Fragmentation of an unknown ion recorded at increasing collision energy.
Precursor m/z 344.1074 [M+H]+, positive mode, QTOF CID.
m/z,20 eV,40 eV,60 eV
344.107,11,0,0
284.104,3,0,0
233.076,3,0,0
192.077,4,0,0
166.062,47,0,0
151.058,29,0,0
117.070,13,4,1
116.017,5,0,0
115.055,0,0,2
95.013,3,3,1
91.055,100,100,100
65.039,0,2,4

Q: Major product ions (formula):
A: 166.062 C7H8N3O2+; 151.058 C9H11S+; 91.055 C7H7+
Q: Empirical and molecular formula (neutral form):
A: C17H17N3O3S
Q: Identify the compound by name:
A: 2-(benzylsulfanyl)-N-{[5-(furan-2-yl)-1,2,4-oxadiazol-3-yl]methyl}propanamide
Q: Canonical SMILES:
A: n1c(CNC(=O)C(C)SCc2ccccc2)noc1-c1ccco1
